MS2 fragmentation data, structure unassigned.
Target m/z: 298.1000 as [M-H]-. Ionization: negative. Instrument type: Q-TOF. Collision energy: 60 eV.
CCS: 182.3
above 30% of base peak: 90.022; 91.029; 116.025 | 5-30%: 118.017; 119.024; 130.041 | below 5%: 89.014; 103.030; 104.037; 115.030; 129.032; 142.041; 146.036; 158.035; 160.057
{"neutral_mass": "299.1070", "formula": "C16H14FN3O2", "rdbe": "11", "groups": "amide; alcohol; nitrile; benzene ring; pyrrolidine; aryl fluoride", "smiles": "N#Cc1cc(C(=O)N2CC(O)CC2c2ccc(F)cc2)c[nH]1", "name": "4-[2-(4-fluorophenyl)-4-hydroxypyrrolidine-1-carbonyl]-1H-pyrrole-2-carbonitrile"}
